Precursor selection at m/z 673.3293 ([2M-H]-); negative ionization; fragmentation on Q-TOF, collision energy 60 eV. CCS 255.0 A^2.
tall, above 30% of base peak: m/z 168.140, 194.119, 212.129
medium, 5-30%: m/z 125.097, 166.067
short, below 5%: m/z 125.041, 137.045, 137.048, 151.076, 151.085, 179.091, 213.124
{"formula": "C18H24FNO4", "fragments": "212.129 C11H18NO3-; 194.119 C11H16NO2-; 168.140 C10H18NO-", "smiles": "CC(C)CC(C)(CC(=O)O)C(=O)N1CCOc2cc(F)ccc2C1"}
